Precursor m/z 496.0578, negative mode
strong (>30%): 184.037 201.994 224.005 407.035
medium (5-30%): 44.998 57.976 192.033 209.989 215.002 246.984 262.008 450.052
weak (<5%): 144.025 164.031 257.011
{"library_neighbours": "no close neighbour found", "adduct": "[M+HCOO]-", "formula": "C18H13ClF3N7S", "smiles": "Cn1c(SCc2nnnn2-c2ccc(C(F)(F)F)cc2)nnc1-c1ccccc1Cl", "instrument": "Orbitrap ID-X, MSn scans merged into one pseudo-MS2", "collision_energy": "stepped or merged NCE 15/20/40/60"}
